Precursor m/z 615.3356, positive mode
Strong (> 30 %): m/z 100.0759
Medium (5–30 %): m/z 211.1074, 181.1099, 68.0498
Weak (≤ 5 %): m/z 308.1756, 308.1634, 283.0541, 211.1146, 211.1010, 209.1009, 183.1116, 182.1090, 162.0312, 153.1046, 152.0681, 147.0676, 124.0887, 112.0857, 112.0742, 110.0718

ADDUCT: [2M+H]+
FORMULA: C14H21N5O3
SMILES: COC1CNC(C(=O)N2CCN(c3cnn(C)c3)C(=O)C2)C1
INSTRUMENT: Bruker timsTOF Pro 2
COLLISION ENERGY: 60 eV
CCS: 235.3
